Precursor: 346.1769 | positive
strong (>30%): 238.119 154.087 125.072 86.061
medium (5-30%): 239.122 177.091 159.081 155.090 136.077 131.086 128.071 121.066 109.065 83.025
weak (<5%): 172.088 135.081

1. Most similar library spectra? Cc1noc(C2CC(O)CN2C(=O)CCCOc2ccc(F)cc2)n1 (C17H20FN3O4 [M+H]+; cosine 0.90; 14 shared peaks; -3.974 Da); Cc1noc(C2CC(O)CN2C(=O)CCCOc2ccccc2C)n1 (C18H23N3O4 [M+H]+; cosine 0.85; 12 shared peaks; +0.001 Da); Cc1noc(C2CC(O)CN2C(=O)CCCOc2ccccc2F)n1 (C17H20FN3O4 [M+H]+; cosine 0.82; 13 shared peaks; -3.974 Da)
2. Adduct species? [M+H]+
3. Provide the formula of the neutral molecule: C18H23N3O4
4. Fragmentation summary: 238.119 C11H16N3O3+, 154.087 C8H12NO2+, 125.072 C6H9N2O+, 121.066 C8H9O+, 86.061 C4H8NO+
5. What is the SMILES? Cc1cccc(OCCCC(=O)N2CC(O)CC2c2nc(C)no2)c1
6. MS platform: Bruker timsTOF Pro 2
7. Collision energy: 40 eV
8. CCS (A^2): 184.1
